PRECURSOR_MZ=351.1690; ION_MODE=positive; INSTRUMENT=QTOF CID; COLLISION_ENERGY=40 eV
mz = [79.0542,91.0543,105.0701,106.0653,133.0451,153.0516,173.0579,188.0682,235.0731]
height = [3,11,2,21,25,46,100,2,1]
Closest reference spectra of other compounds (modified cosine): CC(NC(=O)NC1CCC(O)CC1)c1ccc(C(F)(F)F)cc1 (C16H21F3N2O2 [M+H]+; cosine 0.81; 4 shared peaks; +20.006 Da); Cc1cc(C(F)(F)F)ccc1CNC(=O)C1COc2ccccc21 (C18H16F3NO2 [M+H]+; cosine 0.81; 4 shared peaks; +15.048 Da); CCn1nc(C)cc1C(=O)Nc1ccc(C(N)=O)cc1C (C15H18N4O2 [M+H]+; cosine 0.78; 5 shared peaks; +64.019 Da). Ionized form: [M+H]+. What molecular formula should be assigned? C19H21F3N2O. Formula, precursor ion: C19H22F3N2O+. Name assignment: 3-amino-2-methyl-3-phenyl-N-{1-[3-(trifluoromethyl)phenyl]ethyl}propanamide. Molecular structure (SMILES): CC(NC(=O)C(C)C(N)c1ccccc1)c1cccc(C(F)(F)F)c1.
